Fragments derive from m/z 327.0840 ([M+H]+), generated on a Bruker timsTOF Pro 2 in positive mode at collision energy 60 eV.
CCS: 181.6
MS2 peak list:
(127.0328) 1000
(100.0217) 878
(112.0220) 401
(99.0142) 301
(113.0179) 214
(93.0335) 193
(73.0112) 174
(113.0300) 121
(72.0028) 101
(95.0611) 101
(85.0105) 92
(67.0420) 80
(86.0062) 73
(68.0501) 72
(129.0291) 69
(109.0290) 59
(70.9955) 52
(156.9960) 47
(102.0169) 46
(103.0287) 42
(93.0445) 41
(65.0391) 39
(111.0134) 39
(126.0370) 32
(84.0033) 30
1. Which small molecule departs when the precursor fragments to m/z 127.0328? C9H12O3S
2. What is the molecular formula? C14H18N2O3S2
3. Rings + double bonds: 7
4. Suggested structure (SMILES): Cc1ncsc1CNS(=O)(=O)c1ccc(OC(C)C)cc1
5. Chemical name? N-[(4-methyl-1,3-thiazol-5-yl)methyl]-4-(propan-2-yloxy)benzene-1-sulfonamide
